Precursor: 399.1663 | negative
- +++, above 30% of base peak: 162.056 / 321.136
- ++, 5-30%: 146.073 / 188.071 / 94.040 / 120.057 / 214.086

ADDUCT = [M+HCOO]-
CANDIDATE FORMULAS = C15H26F3N2O2P (-0.9 ppm), C19H22N4O3 (-3.1 ppm), C16H23FN4O4 (-6.3 ppm), C14H28ClFN4OS (+6.9 ppm); 52 CHNOPSFCl formulas within 10 ppm
FORMULA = C19H22N4O3
FRAGMENTS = 321.136 C18H17N4O2-, 162.056 C9H8NO2-, 146.073 C8H8N3-
GROUPS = amide, methoxy, benzene ring, pyrrolidine, pyrimidine
SMILES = COC1CC(CNC(=O)c2ccc3c(c2)COC3)N(c2ccncn2)C1
INSTRUMENT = Bruker timsTOF Pro 2
COLLISION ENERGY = 40 eV
CCS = 199.3
